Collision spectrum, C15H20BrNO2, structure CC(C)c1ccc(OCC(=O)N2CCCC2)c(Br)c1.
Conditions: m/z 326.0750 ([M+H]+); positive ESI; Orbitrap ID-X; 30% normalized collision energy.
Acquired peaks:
faint: [43.042 / 98.060 / 212.955 / 227.007]
moderate: [70.065 / 71.073 / 72.081 / 84.081 / 85.052 / 112.076 / 284.028]
intense: [113.083 / 326.075]
